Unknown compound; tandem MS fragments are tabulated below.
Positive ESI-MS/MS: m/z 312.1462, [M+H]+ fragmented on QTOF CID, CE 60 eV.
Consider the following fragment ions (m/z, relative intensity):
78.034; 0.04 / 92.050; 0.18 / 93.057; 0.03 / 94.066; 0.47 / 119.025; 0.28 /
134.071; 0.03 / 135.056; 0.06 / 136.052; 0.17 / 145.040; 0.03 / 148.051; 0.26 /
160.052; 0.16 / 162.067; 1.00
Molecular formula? C16H17N5O2. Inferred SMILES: Cc1cccc(C(=O)Nc2ccc(N3CCNC(=O)C3)nc2)n1. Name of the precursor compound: 6-methyl-N-[6-(3-oxopiperazin-1-yl)pyridin-3-yl]pyridine-2-carboxamide.
